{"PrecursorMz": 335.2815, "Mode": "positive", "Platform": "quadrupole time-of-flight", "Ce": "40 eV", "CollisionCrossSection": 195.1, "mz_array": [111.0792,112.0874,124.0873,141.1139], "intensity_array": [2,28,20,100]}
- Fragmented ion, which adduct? [M+H]+
- State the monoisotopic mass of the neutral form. 334.2733
- PRECURSOR_FORMULA: C19H35N4O+
- For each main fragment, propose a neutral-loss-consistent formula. 141.1139 C6H13N4+; 124.0873 C6H10N3+; 112.0874 C5H10N3+
- m/z 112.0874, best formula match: C5H10N3+
- Going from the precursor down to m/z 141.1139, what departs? C13H22O
- Best-fit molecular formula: C19H34N4O
- Compute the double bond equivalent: 5
- Functional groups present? amide
- Structure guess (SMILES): CC(C)(CC)C1CCC(CC(=O)NCC(C)c2nncn2C)CC1
- Compound: N-[2-(4-methyl-4H-1,2,4-triazol-3-yl)propyl]-2-[4-(2-methylbutan-2-yl)cyclohexyl]acetamide
